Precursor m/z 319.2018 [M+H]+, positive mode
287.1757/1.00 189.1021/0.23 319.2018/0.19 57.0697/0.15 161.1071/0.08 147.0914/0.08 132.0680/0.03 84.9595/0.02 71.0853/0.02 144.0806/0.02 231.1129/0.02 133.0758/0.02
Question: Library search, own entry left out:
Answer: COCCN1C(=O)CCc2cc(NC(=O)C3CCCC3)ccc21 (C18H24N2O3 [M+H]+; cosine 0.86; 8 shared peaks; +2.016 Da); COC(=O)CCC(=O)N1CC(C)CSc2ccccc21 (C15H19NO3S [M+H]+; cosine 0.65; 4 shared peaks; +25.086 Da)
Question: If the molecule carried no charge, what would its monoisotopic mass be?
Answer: 318.1943
Question: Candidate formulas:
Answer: C18H26N2O3 (+0.6 ppm), C16H28F2N2S (+1.2 ppm), C11H26N8OS (-1.6 ppm), C13H27ClN6O (+3.3 ppm), C16H31O4P (-4.6 ppm); 9 CHNOPSFCl formulas within 5 ppm
Question: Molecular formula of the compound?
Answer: C18H26N2O3
Question: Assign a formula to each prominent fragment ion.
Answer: 287.1757 C17H23N2O2+, 189.1021 C11H13N2O+, 161.1071 C10H13N2+, 147.0914 C9H11N2+, 57.0697 C4H9+
Question: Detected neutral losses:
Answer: CH4O (methanol) to 287.1757
Question: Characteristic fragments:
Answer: 57.0697 = butyl cation
Question: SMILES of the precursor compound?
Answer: COCCN1C(=O)CCc2cc(NC(=O)CC(C)(C)C)ccc21
Question: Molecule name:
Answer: N-[1-(2-METHOXYETHYL)-2-OXO-1,2,3,4-TETRAHYDROQUINOLIN-6-YL]-3,3-DIMETHYLBUTANAMIDE
Question: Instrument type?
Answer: Orbitrap ID-X, MSn scans merged into one pseudo-MS2
Question: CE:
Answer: NCE 20/30/40/60 merged
